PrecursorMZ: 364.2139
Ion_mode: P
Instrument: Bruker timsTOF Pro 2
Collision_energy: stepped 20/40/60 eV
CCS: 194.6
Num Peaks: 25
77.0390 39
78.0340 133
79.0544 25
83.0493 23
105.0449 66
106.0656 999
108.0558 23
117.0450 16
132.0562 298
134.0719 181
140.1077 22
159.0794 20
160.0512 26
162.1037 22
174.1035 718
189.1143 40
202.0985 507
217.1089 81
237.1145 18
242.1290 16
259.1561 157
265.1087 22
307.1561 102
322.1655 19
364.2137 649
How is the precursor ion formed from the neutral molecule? [M+H]+. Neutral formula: C21H25N5O. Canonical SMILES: Cc1cc(C(=O)N(C2CC2)C(C)c2ccccn2)c2cnn(C(C)C)c2n1.
